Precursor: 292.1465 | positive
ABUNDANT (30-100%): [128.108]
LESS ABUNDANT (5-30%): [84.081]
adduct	[M+H]+
formula	C15H18FN3O2
fragments	128.108 C7H14NO+; 84.081 C5H10N+
rdbe	8
smiles	CN(Cc1nc(-c2ccccc2F)no1)CC1CCCO1
instrument	Bruker timsTOF Pro 2
collision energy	20 eV
ccs	168.4
